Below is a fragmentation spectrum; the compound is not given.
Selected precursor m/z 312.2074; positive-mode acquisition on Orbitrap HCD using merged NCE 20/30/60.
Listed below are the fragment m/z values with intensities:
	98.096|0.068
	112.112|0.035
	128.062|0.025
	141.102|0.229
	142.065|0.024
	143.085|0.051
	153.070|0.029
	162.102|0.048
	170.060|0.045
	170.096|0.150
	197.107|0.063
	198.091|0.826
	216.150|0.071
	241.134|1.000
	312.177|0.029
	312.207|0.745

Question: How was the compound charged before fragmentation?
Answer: [M+H]+
Question: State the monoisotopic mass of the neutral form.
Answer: 311.1998
Question: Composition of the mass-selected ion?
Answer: C19H26N3O+
Question: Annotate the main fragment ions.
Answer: 241.134 C15H17N2O+; 216.150 C13H18N3+; 198.091 C13H12NO+; 170.096 C12H12N+; 141.102 C7H13N2O+
Question: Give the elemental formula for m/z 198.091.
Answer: C13H12NO+
Question: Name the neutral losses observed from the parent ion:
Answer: C4H9N (pyrrolidine) to 241.134
Question: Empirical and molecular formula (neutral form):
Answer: C19H25N3O
Question: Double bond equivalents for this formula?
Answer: 9
Question: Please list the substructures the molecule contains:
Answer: amide, tertiary amine, benzene ring, pyrrolidine
Question: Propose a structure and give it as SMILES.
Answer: CCn1cc(-c2ccccc2)cc1C(=O)NCCN1CCCC1
Question: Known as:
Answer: 1-ETHYL-4-PHENYL-N-[2-(PYRROLIDIN-1-YL)ETHYL]-1H-PYRROLE-2-CARBOXAMIDE
